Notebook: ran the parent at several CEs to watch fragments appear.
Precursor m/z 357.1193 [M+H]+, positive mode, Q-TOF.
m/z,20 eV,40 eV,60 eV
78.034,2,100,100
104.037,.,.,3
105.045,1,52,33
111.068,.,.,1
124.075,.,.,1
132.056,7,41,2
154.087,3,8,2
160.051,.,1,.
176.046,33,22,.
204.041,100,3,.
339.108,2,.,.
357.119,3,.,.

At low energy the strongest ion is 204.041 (C9H6N3O3+), but at high energy 78.034 (C5H4N+) outgrows it.
1. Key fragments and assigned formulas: 204.041 C9H6N3O3+, 176.046 C8H6N3O2+, 132.056 C7H6N3+, 78.034 C5H4N+
2. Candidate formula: C17H16N4O5
3. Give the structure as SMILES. COc1cc(NC(=O)Cn2c(-c3ccccn3)noc2=O)cc(OC)c1
4. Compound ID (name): N-(3,5-dimethoxyphenyl)-2-[5-oxo-3-(pyridin-2-yl)-4,5-dihydro-1,2,4-oxadiazol-4-yl]acetamide
